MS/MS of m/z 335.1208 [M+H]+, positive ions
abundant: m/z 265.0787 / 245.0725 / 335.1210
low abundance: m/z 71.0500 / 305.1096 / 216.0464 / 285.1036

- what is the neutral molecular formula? C17H16F2N2O3
- Best-matching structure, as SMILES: N(C(=O)c1ccnc(OC2CCOC2)c1)c1cccc(C(F)F)c1
- MS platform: Bruker timsTOF Pro 2
- Which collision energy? 20 eV
- Collision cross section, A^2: 177.6
